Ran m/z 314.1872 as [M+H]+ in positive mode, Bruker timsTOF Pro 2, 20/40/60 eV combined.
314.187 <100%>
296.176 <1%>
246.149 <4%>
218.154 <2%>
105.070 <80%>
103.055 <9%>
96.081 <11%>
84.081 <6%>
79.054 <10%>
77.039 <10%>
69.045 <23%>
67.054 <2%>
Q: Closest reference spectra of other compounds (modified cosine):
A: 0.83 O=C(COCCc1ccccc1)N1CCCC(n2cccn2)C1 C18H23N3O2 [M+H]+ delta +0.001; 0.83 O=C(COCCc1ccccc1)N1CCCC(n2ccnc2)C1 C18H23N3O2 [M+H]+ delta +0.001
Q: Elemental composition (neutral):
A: C18H23N3O2
Q: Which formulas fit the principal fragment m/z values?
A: 105.070 C8H9+, 96.081 C6H10N+, 79.054 C6H7+, 77.039 C6H5+, 69.045 C3H5N2+
Q: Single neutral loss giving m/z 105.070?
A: C10H15N3O2
Q: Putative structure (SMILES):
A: O=C(COCCc1ccccc1)NC1CCCC1n1ccnc1
